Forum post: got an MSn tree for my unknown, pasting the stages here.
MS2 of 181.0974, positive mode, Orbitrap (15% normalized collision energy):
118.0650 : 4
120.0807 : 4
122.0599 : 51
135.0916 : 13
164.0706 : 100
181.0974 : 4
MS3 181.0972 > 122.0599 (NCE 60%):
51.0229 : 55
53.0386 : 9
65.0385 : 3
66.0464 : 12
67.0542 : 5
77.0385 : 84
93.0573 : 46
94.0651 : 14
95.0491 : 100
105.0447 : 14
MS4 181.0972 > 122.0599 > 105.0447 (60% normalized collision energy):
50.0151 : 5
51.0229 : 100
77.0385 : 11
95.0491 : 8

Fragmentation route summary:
C9H13N2O2+ -(C2H5NO)-> C7H8NO+
adduct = [M+H]+
formula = C9H12N2O2
smiles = Nc1ccc(CC(N)C(=O)O)cc1
name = 4-Amino-L-Phenylalanine
main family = Streptomycetaceae
